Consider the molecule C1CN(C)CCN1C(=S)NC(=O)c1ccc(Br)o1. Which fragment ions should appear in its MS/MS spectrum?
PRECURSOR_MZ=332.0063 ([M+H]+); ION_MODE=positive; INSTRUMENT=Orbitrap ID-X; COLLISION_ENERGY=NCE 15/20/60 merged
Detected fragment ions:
42.034 2 C2H4N+
58.065 12 C3H8N+
82.065 2 C5H8N+
84.080 4 C5H10N+
86.006 6 C3H4NS+
99.091 3 C5H11N2+
101.107 100 C5H13N2+
143.063 11 C6H11N2S+
172.923 6 C5H2BrO2+
332.006 11 C11H15BrN3O2S+
